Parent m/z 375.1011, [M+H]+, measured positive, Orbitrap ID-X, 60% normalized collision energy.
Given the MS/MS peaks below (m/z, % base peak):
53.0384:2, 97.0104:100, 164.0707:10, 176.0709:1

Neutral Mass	374.0936
Candidate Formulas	C18H18N2O5S (+0.5 ppm), C11H18N8O3S2 (-1.3 ppm), C18H16ClFN4O2 (-2.0 ppm); 73 CHNOPSFCl formulas within 5 ppm
Formula	C18H18N2O5S
Precursor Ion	C18H19N2O5S+
Fragments	164.0707 C9H10NO2+; 97.0104 C5H5S+
Rdbe	11
Smiles	O=C(Nc1ccc2c(c1)OCCO2)C1COCC(=O)N1Cc1cccs1
